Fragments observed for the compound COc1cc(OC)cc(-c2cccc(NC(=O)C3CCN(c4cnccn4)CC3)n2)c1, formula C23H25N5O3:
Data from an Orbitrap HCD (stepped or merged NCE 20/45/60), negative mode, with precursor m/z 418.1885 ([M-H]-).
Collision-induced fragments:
M/Z	int [%]	assignment
229.0980	100	C13H13N2O2-
418.1890	64	C23H24N5O3-
214.0744	64
350.1369	40
94.0407	25	C4H4N3-
184.0166	23
44.9978	17
213.0664	10	C12H9N2O2-
241.0616	10	C13H9N2O3-
316.1492	8
109.0403	8
204.0774	7
226.0378	6
160.0877	6	C9H10N3-
